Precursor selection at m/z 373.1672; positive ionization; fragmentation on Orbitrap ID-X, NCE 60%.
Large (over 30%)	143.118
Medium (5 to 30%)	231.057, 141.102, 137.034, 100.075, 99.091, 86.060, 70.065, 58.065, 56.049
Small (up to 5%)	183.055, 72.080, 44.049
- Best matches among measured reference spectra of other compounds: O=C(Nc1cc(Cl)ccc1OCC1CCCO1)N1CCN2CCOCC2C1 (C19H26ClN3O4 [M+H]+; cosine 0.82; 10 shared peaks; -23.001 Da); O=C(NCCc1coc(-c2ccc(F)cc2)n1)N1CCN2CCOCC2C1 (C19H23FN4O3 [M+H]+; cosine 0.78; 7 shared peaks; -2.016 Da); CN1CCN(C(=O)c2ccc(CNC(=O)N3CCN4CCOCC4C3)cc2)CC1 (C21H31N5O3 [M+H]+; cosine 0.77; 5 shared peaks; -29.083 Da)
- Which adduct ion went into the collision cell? [M+H]+
- Formula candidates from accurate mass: C19H21FN4O3 (+0.4 ppm), C16H26Cl2N6 (+0.9 ppm), C16H25ClF4N2O (+2.1 ppm), C14H22ClFN8O (+2.7 ppm); 40 CHNOPSFCl formulas within 5 ppm
- Give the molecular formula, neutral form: C19H21FN4O3
- Fragmentation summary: 231.057 C12H8FN2O2+, 143.118 C7H15N2O+, 70.065 C4H8N+
- Do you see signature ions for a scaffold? 100.075 = methylene-morpholinium
- Unsaturation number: 11
- Structure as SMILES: O=C(Nc1ccc(Oc2ccc(F)cc2)nc1)N1CCN2CCOCC2C1
- Identified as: N-[6-(4-fluorophenoxy)pyridin-3-yl]-octahydropyrazino[2,1-c][1,4]oxazine-8-carboxamide
